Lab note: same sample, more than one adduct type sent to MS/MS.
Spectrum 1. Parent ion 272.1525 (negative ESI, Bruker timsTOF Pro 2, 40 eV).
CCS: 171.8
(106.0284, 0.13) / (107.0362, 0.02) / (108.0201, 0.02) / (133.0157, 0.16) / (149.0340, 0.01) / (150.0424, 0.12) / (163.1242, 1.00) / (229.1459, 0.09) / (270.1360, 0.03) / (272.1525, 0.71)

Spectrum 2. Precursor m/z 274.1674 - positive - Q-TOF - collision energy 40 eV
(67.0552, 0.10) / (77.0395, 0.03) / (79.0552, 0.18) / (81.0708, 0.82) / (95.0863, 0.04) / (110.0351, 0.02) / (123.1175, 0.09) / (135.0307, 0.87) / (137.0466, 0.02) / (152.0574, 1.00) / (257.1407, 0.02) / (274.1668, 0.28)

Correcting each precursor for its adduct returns 273.1598 from 272.1525 as [M-H]-, 273.1601 from 274.1674 as [M+H]+.
FORMULA	C14H19N5O
FRAGMENTS	from the [M-H]- precursor, 150.0424 C5H4N5O-, 133.0157 C5HN4O-
NAME	6-[({bicyclo[2.2.2]octan-2-yl}methyl)amino]-1H,4H,7H-pyrazolo[3,4-d]pyrimidin-4-one
SMILES	O=c1nc(NCC2CC3CCC2CC3)[nH]c2[nH]ncc12
